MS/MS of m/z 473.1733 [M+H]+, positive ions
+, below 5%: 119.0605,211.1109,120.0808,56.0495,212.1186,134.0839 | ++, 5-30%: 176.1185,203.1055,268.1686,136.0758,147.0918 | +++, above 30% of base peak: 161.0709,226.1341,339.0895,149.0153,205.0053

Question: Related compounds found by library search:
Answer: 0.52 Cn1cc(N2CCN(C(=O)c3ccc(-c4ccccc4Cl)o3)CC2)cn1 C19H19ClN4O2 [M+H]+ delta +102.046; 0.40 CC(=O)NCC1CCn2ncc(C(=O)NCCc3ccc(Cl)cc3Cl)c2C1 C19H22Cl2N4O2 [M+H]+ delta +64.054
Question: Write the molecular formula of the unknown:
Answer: C27H25ClN4O2
Question: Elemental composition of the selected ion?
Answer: C27H26ClN4O2+
Question: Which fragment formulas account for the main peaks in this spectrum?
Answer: 339.0895 C19H16ClN2O2+; 226.1341 C14H16N3+; 205.0053 C11H6ClO2+; 176.1185 C10H14N3+; 149.0153 C9H6Cl+; 147.0918 C9H11N2+; 119.0605 C7H7N2+
Question: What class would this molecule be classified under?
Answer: Anilides
Question: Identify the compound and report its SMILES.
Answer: O=C(c1ccc(-c2ccc(Cl)cc2)o1)N(Cc1ccccn1)c1ccc(N2CCNCC2)cc1
Question: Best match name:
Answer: MK2-IN-1
Question: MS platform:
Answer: Orbitrap ID-X
Question: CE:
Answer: 60% (normalized)
